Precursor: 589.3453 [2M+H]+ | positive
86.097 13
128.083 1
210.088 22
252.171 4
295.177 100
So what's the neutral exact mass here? 294.1692
From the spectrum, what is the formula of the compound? C14H22N4O3
Compound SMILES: CC(C)CN1CC(C(=O)N(C)CCc2ncon2)CC1=O
Instrument: Bruker timsTOF Pro 2
Which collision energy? stepped 20/40/60 eV
Collision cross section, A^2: 236.8
